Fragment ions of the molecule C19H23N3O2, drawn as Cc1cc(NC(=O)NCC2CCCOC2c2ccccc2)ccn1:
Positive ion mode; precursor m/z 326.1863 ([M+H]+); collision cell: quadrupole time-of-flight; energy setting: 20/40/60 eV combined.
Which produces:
109.0764 100 C6H9N2+
326.1841 23
135.0552 10 C7H7N2O+
92.0600 7
128.0610 6 C10H8+
122.0608 4 C7H8NO+
108.0711 4
129.0728 4
113.0734 4 C5H9N2O+
110.0708 3 C5H8N3+
CCS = 180.3
